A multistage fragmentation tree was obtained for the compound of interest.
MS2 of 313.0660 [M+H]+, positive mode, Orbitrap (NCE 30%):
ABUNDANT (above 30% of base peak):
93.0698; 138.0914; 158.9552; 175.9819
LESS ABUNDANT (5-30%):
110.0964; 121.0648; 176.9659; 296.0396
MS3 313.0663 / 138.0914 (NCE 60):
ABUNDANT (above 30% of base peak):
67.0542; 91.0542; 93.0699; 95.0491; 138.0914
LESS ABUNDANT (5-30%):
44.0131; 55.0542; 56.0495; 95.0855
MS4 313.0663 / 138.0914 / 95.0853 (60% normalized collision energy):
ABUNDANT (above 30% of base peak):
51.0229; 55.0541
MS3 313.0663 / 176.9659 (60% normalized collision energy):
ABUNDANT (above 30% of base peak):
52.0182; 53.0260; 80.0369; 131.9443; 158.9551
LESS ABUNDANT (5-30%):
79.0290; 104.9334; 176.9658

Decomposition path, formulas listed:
C12H18BrN4O+, minus C4H6BrN3 gives C8H12NO+, minus CHNO gives C7H11+
1. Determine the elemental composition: C12H17BrN4O
2. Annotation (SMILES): NC1CC2CC(C(=O)NCc3[nH]ncc3Br)CC12
